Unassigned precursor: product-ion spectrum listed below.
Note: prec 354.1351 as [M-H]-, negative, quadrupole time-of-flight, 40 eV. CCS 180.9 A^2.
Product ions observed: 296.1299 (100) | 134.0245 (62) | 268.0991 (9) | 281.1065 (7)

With [M-H]- as the ion type, we get M = 354.1351 + 1.0073 = 355.1424.
Taking C20H21NO5 from the 63 candidates at 10 ppm (+1.1 ppm error, RDBE 11).
Fragment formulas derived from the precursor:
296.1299 C18H18NO3-, loss of C2H2O2
281.1065 C17H15NO3-, loss of C3H5O2
268.0991 C16H14NO3-, loss of C4H6O2
134.0245 C7H4NO2-, loss of C13H16O3
Candidate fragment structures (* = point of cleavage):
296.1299 *Oc1ccc(N(C)C(=O)Cc2ccc3c(c2)CCCO3)cc1
281.1065 *Oc1ccc(N(*)C(=O)Cc2ccc3c(c2)CCCO3)cc1
Assigned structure CN(C(=O)Cc1ccc2c(c1)CCCO2)c1ccc(OCC(=O)O)cc1; molecular formula C20H21NO5.
